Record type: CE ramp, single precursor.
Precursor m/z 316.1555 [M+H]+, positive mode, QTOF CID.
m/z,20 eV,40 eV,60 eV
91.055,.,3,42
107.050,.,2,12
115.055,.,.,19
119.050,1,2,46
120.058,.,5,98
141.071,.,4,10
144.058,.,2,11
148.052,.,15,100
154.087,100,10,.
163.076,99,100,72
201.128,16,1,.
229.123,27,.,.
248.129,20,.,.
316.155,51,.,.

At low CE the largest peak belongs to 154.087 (C8H12NO2+); by high CE, 148.052 (C9H8O2+) is largest.
{"formula": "C18H21NO4", "smiles": "CC(C)c1ccc(C(=O)N2CCOC(c3ccco3)C2)c(O)c1"}
